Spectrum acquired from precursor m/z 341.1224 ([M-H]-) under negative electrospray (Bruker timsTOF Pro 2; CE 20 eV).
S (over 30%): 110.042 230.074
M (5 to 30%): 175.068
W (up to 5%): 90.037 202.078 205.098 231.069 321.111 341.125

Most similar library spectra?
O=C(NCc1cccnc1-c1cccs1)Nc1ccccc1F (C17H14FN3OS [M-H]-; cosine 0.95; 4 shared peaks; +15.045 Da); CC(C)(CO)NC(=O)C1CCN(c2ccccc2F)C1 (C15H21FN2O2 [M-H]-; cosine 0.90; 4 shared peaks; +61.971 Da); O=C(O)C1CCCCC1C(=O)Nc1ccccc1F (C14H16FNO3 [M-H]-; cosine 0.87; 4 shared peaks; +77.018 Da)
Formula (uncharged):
C18H16F2N4O
Sum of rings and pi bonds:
12
What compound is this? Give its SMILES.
Cc1nccn1-c1ccc(CNC(=O)Nc2ccccc2F)cc1F
